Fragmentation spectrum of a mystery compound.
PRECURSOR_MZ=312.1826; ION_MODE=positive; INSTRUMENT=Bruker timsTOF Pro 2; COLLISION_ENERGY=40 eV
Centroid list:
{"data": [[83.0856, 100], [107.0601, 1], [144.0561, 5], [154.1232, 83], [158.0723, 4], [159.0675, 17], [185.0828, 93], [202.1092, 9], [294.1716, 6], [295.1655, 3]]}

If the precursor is [M+H]+, then M = 312.1826 - 1.0073 = 311.1753 Da.
Q: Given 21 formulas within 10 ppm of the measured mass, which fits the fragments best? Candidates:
C14H22FN5O2 -1.4 ppm, 94%
C17H21N5O +2.3 ppm, 99%
C15H26N3O2P -3.0 ppm, 97%
C16H26ClN3O -3.6 ppm, 97%
Rather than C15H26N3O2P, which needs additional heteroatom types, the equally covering C17H21N5O is selected (+2.3 ppm, RDBE 10).
Main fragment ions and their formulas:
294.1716 C17H20N5+, loss of water (H2O)
202.1092 C10H12N5+, loss of C7H10O
185.0828 C10H9N4+, loss of C7H13NO
159.0675 C8H7N4+, loss of C9H15NO
158.0723 C9H8N3+, loss of C8H14N2O
154.1232 C9H16NO+, loss of C8H6N4
144.0561 C8H6N3+, loss of C9H16N2O
83.0856 C6H11+, loss of C11H11N5O
Give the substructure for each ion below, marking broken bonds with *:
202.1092 *NCCNc1nc2ccccn2c1C#N
185.0828 *CCNc1nc2ccccn2c1C#N
159.0675 *Nc1nc2ccccn2c1C#N
158.0723 *CCNc1nc2ccccn2c1*
So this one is N-[2-({3-cyanoimidazo[1,2-a]pyridin-2-yl}amino)ethyl]cyclohexanecarboxamide, C17H21N5O, with SMILES N#Cc1c(NCCNC(=O)C2CCCCC2)nc2ccccn12.
Isomers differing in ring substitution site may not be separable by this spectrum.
